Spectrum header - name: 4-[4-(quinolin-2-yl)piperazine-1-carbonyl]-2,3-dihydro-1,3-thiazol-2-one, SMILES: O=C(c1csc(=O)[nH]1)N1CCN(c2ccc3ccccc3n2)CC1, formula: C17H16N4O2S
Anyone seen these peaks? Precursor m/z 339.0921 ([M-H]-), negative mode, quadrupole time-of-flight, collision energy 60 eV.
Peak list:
+++ (>30%): m/z 143.061 [C9H7N2-]
++ (5-30%): m/z 66.035 [C4H4N-] 70.984 [C2HNS-] 99.987 [C3H2NOS-] 126.002 144.045 160.022 167.060 169.076
+ (<5%): m/z 94.031 [C5H4NO-] 98.007 108.035 124.980 [C4HN2OS-] 128.050 141.014 [C5H5N2OS-] 157.078 [C10H9N2-]
Collision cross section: 189.1
